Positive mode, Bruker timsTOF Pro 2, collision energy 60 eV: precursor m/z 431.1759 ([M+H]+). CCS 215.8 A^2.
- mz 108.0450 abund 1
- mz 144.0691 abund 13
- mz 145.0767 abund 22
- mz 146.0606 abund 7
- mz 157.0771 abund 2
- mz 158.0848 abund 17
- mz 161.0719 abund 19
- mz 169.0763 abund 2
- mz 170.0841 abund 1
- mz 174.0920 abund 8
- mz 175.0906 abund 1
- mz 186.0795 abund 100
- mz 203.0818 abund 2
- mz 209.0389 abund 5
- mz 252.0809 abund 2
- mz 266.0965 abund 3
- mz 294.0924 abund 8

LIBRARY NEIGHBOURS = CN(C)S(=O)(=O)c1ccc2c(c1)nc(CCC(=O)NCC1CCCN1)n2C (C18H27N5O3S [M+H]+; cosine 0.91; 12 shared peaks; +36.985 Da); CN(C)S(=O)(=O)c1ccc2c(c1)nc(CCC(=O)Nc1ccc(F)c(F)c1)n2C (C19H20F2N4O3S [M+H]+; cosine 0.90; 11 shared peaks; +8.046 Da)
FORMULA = C21H26N4O4S
SMILES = CCOc1ccc(NC(=O)CCc2nc3cc(S(=O)(=O)N(C)C)ccc3n2C)cc1
